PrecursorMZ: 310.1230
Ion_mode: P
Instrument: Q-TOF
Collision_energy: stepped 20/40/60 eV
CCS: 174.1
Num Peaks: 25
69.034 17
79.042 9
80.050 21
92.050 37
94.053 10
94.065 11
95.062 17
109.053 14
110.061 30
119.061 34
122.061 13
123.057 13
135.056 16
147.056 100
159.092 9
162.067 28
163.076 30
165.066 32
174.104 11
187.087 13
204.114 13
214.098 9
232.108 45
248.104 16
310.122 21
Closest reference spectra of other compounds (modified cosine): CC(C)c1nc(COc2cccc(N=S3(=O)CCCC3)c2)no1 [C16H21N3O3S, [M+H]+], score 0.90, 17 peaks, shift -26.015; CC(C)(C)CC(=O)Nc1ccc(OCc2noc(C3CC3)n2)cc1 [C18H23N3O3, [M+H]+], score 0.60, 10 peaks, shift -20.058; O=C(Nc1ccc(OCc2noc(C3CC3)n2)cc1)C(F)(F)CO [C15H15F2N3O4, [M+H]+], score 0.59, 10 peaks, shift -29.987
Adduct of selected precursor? [M+H]+
Candidate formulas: C14H17ClFN5 (+0.2 ppm), C14H19N3O3S (+3.3 ppm), C10H19N3O8 (-4.8 ppm), C14H19F4NS (-5.5 ppm); 39 CHNOPSFCl formulas within 10 ppm
Chemical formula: C14H19N3O3S
functional_groups: benzene ring
Give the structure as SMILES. CC(C)c1nc(COc2cccc(N=S(C)(C)=O)c2)no1
